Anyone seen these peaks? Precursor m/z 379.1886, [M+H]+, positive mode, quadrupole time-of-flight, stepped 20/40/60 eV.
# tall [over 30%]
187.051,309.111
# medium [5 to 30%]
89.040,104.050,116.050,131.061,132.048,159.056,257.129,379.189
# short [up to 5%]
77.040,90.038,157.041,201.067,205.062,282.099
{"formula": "C20H22N6O2", "fragments": "309.111 C15H13N6O2+, 159.056 C9H7N2O+, 131.061 C8H7N2+", "smiles": "Cn1cc(-c2noc(-c3cc(C4CC4)nc4onc(CC(C)(C)C)c34)n2)cn1"}
